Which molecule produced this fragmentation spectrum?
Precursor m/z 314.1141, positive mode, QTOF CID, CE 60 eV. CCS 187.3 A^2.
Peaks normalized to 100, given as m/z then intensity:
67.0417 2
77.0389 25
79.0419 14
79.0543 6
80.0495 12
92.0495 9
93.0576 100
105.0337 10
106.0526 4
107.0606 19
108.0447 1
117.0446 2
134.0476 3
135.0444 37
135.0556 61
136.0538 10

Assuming [M+H]+, what neutral mass results? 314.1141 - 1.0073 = 313.1068 Da.
Of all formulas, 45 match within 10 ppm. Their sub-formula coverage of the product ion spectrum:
C9H15N9O2S -0.4 ppm, 100%
C16H15N3O4 +1.8 ppm, 100%
C13H16FN3O5 -1.8 ppm, 100%
Fragment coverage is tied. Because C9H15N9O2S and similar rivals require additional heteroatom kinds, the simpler C16H15N3O4 is chosen (+1.8 ppm; RDBE 11).
Fragment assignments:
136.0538 C8H8O2+, loss of C8H8N3O2
135.0556 C7H7N2O+, loss of C9H9NO3
135.0444 C8H7O2+, loss of C8H9N3O2; methylenedioxybenzyl or methoxybenzoyl
107.0606 C6H7N2+, loss of C10H9NO4
105.0337 C7H5O+, loss of C9H11N3O3
93.0576 C6H7N+, loss of C10H9N2O4
80.0495 C5H6N+, loss of C11H10N2O4
79.0419 C5H5N+, loss of C11H11N2O4
77.0389 C6H5+, loss of C10H11N3O4; phenyl
Fragment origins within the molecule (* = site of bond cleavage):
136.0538 *Cc1ccc2c(c1)OCO2
135.0556 *C(=O)NCc1ccncc1
135.0444 *Cc1ccc2c(c1)OCO2
107.0606 *NCc1ccncc1
Here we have N-[(1,3-dioxaindan-5-yl)methyl]-N'-[(pyridin-4-yl)methyl]ethanediamide, C16H15N3O4, whose SMILES is O=C(NCc1ccncc1)C(=O)NCc1ccc2c(c1)OCO2.
